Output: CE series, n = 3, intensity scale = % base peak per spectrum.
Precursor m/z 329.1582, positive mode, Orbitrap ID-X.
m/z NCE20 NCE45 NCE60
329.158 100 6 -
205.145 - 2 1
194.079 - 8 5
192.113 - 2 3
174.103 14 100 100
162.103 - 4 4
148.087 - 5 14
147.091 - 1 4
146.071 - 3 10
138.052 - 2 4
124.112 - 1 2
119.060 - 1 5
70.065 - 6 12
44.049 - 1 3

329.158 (C15H20F3N4O+) rules the low-energy spectrum, and 174.103 (C10H12N3+) rules the high-energy one.
So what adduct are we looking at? [M+H]+. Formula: C15H19F3N4O. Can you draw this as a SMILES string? CN(C(=O)CCC(F)(F)F)C1CN(c2cc3c(nn2)CCC3)C1.
